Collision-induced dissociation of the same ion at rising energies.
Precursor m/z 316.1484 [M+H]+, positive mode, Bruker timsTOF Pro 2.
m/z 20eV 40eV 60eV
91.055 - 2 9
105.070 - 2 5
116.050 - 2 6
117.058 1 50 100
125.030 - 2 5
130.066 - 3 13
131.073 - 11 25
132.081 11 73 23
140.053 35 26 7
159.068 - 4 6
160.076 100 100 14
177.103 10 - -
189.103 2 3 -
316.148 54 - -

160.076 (C10H10NO+) is most intense at low collision energy but is overtaken by 117.058 (C8H7N+) at high collision energy.
Proposed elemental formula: C17H21N3OS. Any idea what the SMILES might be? CCc1cnc(CCNC(=O)c2ccc(C)nc2C2CC2)s1.
